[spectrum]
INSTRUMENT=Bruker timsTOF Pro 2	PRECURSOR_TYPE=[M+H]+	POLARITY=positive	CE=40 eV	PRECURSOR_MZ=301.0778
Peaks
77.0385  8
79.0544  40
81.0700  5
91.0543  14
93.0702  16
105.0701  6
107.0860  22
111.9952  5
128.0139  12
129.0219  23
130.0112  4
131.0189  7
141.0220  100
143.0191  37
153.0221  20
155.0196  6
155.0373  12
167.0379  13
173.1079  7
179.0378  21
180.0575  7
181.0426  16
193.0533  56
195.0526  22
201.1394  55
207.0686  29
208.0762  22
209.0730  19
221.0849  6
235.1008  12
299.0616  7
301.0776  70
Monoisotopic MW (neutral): 300.0699. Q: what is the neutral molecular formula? C13H17ClN2O2S. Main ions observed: 207.0686 C11H12ClN2+, 201.1394 C13H17N2+, 193.0533 C10H10ClN2+, 141.0220 C6H6ClN2+, 79.0544 C6H7+. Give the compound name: 7-(3-chloropyridin-2-yl)-2lambda6-thia-7-azaspiro[4.5]decane-2,2-dione. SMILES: O=S1(=O)CCC2(CCCN(c3ncccc3Cl)C2)C1.
